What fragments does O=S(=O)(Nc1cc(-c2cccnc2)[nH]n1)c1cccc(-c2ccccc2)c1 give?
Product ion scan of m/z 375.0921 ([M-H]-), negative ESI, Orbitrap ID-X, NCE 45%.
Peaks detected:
# Moderate (5-30%)
63.962, 169.066
# Major (30-100%)
217.033
